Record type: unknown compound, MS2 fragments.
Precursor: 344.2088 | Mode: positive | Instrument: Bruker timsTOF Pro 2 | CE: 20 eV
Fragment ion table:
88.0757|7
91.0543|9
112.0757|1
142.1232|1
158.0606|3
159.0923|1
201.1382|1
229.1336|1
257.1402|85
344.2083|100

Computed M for [M+H]+: 344.2088 - 1.0073 = 343.2015
Accurate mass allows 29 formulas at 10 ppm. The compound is C18H25N5O2 (+2.0 ppm, 9 rings plus double bonds).
Reading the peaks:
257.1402 C14H17N4O+, loss of morpholine (C4H9NO)
91.0543 C7H7+, loss of C11H19N5O2; benzyl/tropylium
88.0757 C4H10NO+, loss of C14H16N4O
Annotated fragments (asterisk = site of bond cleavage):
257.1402 *C(C)(C)CNC(=O)c1cn(Cc2ccccc2)nn1
91.0543 *Cc1ccccc1
88.0757 *N1CCOCC1
Compound: CC(C)(CNC(=O)c1cn(Cc2ccccc2)nn1)N1CCOCC1; Formula: C18H25N5O2
Remember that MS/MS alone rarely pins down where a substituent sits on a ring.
